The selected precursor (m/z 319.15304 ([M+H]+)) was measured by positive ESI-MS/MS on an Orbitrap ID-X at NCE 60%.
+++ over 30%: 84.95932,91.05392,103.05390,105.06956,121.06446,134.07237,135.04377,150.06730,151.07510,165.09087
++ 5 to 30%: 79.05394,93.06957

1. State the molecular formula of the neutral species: C18H22O5
2. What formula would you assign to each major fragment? 165.09087 C10H13O2+; 151.07510 C9H11O2+; 150.06730 C9H10O2+; 135.04377 C8H7O2+; 121.06446 C8H9O+; 105.06956 C8H9+; 103.05390 C8H7+; 91.05392 C7H7+
3. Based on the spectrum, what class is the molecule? Stilbenes
4. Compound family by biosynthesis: Shikimates and Phenylpropanoids / Stilbenoids
5. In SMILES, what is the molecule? COc1ccc(CCc2cc(OC)c(O)c(OC)c2)cc1OC
6. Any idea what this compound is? Chrysotoxine
7. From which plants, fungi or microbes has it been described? Dendrobium nobile, Dendrobium chryseum, Dendrobium chrysanthum and 1 more
